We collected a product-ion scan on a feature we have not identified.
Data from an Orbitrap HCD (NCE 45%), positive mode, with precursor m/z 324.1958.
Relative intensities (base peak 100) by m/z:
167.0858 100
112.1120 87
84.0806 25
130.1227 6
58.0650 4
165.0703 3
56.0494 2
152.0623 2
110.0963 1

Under [M+H]+, neutral M equals 324.1958 - 1.0073 = 323.1885 Da.
Filtering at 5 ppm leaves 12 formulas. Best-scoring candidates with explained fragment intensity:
C21H25NO2 0.0 ppm, 100%
C12H27FN5O2P -0.4 ppm, 99%
C11H23F2N7O2 +1.2 ppm, 99%
C14H22FN7O +4.8 ppm, 55%
Parsimony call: C21H25NO2 (0.0 ppm, RDBE 10) beats C11H23F2N7O2, which covers the fragments equally but needs more heteroatom kinds.
Peak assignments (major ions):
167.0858 C13H11+, loss of C8H15NO2
130.1227 C7H16NO+, loss of C14H10O
112.1120 C7H14N+, loss of C14H12O2
84.0806 C5H10N+, loss of C16H16O2; tetrahydropyridinium (piperidine type)
58.0650 C3H8N+, loss of C18H18O2
Matched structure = piperidolate, C21H25NO2, c1ccccc1C(C(=O)OC1CCCN(CC)C1)c1ccccc1
Which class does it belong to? Diphenylmethanes
